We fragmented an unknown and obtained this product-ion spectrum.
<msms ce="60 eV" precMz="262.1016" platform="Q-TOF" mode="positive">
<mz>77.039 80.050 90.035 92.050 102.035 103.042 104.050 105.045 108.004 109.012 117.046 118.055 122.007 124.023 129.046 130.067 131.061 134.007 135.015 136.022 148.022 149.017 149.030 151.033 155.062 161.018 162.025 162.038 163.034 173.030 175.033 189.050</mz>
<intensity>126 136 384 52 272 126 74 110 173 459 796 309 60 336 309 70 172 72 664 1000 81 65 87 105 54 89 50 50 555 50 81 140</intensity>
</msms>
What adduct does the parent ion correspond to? [M+H]+
Give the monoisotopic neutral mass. 261.0936
What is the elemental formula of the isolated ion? C13H16N3OS+
Key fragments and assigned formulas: 189.050 C10H9N2S+; 163.034 C8H7N2S+; 151.033 C7H7N2S+; 136.022 C7H6NS+; 135.015 C7H5NS+; 90.035 C6H4N+; 80.050 C5H6N+; 77.039 C6H5+
What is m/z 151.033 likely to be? C7H7N2S+
If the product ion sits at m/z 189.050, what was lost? C3H7NO
Which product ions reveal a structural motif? 77.039 = phenyl
What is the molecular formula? C13H15N3OS
How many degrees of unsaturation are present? 8
What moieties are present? amide; aniline nitrogen; benzene ring; piperidine
SMILES: NC(=O)C1CCCN(c2snc3ccccc23)C1
